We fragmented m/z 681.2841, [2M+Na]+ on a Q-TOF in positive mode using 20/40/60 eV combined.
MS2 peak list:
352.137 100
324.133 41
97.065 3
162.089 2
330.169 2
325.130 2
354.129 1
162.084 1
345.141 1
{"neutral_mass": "329.1488", "formula": "C16H19N5O3", "fragments": "352.137 C16H19N5NaO3+", "smiles": "O=C(O)CCC1CCCCN1C(=O)c1cccc(-n2cnnn2)c1"}
